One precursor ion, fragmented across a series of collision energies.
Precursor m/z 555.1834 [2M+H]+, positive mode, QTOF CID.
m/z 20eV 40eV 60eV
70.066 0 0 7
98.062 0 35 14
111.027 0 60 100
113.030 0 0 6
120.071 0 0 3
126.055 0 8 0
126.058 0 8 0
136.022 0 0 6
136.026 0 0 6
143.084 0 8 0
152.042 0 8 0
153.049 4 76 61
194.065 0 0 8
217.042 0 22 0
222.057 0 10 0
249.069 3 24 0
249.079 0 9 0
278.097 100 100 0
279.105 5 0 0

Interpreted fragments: 153.049 C7H9N2S+; 111.027 C6H7S+; 98.062 C5H8NO+
Based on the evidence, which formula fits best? C13H15N3O2S
Tentative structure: Cc1ccc(Cc2noc(C3CCC(=O)NC3)n2)s1
Name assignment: 5-{3-[(5-methylthiophen-2-yl)methyl]-1,2,4-oxadiazol-5-yl}piperidin-2-one
